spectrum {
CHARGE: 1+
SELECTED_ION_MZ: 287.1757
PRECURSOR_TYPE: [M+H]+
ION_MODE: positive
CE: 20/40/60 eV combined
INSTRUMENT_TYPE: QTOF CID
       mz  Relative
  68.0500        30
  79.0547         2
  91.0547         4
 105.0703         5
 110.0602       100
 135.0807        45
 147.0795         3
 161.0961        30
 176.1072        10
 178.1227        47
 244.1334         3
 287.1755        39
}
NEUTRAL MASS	286.1681
PRECURSOR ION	C17H23N2O2+
FRAGMENTS	178.1227 C11H16NO+, 161.0961 C11H13O+, 135.0807 C9H11O+, 110.0602 C6H8NO+, 68.0500 C4H6N+
DIAGNOSTIC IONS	91.0547 = benzyl/tropylium
FORMULA	C17H22N2O2
RDBE	8
GROUPS	methoxy, tertiary amine, benzene ring
SMILES	n1oc(C)c(CN2CCCc3cc(OC)ccc3C2)c1C
